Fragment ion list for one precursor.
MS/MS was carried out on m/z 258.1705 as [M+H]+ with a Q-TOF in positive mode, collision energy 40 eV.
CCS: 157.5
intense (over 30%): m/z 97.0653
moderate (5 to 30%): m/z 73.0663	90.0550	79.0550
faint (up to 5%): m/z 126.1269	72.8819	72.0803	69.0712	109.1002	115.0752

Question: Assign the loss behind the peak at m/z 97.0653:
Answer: C7H15NO3
Question: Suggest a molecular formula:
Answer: C13H23NO4
Question: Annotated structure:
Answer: C1(COC(C)C(=O)NC(C)(CC)CC(=O)O)CC1
